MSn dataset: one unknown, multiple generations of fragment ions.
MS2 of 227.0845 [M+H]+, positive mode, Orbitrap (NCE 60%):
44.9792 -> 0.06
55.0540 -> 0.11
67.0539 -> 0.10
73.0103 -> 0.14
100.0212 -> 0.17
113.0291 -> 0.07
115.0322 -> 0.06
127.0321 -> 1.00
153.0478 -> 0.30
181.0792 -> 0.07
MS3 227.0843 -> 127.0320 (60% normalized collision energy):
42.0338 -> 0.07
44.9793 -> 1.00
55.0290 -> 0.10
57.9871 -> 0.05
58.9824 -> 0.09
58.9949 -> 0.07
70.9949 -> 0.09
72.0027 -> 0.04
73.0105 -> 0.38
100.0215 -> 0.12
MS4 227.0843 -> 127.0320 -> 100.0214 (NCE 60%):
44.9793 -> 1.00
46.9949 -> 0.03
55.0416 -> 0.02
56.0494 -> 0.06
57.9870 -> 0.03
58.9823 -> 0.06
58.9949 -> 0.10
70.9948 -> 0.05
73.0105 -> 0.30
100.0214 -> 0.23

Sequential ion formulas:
C10H15N2O2S+ -(C5H8O2)-> C5H7N2S+ -(CHN)-> C4H6NS+
Assigned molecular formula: C10H14N2O2S
Resolved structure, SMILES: Cc1csc(N2CCC(C(=O)O)CC2)n1
